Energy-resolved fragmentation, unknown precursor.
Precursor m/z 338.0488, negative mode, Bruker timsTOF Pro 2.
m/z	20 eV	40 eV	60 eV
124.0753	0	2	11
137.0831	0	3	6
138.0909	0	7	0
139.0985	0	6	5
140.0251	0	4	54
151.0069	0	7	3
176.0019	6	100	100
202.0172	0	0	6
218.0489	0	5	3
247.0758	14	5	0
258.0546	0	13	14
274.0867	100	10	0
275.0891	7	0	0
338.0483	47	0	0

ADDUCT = [M-H]-
FORMULA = C13H14ClN5O2S
SMILES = CC(C)c1nc(NS(=O)(=O)c2cccc(Cl)c2C#N)n(C)n1
NAME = 3-chloro-2-cyano-N-[1-methyl-3-(propan-2-yl)-1H-1,2,4-triazol-5-yl]benzene-1-sulfonamide
